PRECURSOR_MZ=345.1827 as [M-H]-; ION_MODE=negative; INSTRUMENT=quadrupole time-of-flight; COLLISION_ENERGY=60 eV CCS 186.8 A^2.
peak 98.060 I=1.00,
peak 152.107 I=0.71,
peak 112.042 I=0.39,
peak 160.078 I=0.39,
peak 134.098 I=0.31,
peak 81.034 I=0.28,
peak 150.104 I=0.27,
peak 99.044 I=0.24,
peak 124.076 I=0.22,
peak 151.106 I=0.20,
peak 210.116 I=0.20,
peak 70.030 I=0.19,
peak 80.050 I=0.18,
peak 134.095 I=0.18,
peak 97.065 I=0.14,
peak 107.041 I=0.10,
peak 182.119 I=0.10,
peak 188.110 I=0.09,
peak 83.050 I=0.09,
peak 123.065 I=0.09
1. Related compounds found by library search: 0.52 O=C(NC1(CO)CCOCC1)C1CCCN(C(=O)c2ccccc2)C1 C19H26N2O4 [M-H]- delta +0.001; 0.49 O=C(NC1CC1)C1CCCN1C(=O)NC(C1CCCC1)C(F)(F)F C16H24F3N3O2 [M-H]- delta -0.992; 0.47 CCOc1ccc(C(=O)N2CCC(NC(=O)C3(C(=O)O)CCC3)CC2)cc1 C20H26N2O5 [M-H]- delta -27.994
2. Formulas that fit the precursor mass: C19H26N2O4 (+2.1 ppm), C17H31O5P (-2.7 ppm), C17H31FN2S2 (-3.7 ppm), C17H25F3N2O2 (+9.1 ppm); 39 CHNOPSFCl formulas within 10 ppm
3. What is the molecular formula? C19H26N2O4
4. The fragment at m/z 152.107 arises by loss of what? C10H11NO3
5. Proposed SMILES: O=C(NC1(CO)CCOCC1)C1CCC(=O)N(Cc2ccccc2)C1
